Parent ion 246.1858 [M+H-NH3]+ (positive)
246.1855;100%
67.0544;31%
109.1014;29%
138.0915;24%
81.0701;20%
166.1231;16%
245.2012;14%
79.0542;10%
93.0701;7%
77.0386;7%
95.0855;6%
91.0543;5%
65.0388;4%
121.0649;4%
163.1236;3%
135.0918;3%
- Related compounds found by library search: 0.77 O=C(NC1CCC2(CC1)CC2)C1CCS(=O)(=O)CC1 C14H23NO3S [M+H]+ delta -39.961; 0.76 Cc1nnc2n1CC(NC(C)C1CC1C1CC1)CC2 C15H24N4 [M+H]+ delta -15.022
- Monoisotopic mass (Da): 262.2045
- What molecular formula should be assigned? C16H26N2O
- Which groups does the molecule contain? amide; primary amine
- SMILES: NC1(C(=O)NC2CC3CCCCC32)CC2(CCC2)C1
- Which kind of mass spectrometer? Bruker timsTOF Pro 2
- Collision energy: 20/40/60 eV combined
- CCS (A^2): 162.6
